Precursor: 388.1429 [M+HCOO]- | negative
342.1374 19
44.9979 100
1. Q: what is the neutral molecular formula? C17H18FN5O2
2. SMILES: Cn1cc(C(=O)NC2CCN(c3nc4c(F)cccc4o3)CC2)cn1
3. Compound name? N-[1-(4-fluoro-1,3-benzoxazol-2-yl)piperidin-4-yl]-1-methyl-1H-pyrazole-4-carboxamide
4. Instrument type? Orbitrap ID-X
5. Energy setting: 20% (normalized)
